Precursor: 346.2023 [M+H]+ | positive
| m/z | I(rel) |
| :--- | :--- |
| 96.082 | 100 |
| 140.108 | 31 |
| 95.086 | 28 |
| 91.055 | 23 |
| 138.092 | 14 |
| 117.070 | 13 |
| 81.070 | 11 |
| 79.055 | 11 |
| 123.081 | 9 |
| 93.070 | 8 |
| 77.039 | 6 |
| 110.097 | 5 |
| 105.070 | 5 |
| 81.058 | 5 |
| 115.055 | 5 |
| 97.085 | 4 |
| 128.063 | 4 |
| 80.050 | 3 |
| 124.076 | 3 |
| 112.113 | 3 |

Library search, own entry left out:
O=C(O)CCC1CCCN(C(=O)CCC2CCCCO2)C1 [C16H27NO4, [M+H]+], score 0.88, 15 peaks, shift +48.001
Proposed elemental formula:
C20H27NO4
Equivalents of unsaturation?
8
Which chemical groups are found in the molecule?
carboxylic acid; amide; benzene ring; piperidine
Compound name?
3-[1-(2-phenyloxane-3-carbonyl)piperidin-3-yl]propanoic acid
Connectivity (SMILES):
C1(CCC(=O)O)CCCN(C(=O)C2CCCOC2c2ccccc2)C1
Instrument:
Bruker timsTOF Pro 2
Energy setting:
60 eV
Collision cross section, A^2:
179.3
